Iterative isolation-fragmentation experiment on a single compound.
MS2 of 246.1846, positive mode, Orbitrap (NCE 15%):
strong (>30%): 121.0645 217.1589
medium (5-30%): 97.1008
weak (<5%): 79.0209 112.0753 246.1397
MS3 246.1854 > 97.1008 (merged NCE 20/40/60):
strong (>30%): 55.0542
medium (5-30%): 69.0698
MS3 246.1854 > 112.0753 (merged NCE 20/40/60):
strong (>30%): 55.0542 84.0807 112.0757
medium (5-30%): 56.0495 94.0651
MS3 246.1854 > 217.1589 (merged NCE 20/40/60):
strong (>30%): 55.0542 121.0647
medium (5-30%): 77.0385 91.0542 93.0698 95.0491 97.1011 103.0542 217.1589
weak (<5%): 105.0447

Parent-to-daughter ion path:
C16H24NO+ -(C9H11NO)-> C7H13+
C16H24NO+ -(CH3N)-> C15H21O+
Adduct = [M+H-H2O]+
Formula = C16H25NO2
Class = Benzenoids > Phenol ethers
Smiles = NCCC(O)c1cccc(OCC2CCCCC2)c1
Name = Emixustat
